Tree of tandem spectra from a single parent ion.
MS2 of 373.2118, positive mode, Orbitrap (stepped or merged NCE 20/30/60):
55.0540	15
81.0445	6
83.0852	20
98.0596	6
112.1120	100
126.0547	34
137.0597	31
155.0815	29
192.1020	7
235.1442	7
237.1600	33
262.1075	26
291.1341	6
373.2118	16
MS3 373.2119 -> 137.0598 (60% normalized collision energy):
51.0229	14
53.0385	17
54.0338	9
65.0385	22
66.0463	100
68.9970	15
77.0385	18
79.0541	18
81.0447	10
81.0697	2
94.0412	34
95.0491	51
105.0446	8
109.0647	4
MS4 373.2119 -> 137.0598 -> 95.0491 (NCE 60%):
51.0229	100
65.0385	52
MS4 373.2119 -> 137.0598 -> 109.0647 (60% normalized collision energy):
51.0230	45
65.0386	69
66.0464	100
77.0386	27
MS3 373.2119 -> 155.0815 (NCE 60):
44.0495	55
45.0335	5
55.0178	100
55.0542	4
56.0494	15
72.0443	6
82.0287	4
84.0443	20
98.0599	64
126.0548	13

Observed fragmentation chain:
C21H29N2O4+ -(C13H20N2O2)-> C8H9O2+ -(C2H2O)-> C6H7O+
C21H29N2O4+ -(C13H20N2O2)-> C8H9O2+ -(CO)-> C7H9O+
C21H29N2O4+ -(C14H18O2)-> C7H11N2O2+
Identify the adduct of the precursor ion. [M+H]+. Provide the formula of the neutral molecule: C21H28N2O4. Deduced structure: COc1ccc2c(c1)OCCN(C(=O)C1CC(=O)N(C3CCCCC3)C1)C2.
